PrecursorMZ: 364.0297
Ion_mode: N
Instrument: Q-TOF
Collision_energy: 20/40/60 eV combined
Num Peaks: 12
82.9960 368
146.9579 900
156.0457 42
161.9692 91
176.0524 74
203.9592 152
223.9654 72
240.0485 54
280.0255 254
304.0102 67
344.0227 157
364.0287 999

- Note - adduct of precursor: [M-H]-
- List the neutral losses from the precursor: FH (hydrogen fluoride) to 344.0227
- Based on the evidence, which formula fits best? C14H14F3NO3S2
- Structure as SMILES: Cc1ccc(CNS(=O)(=O)c2ccsc2)c(OCC(F)(F)F)c1
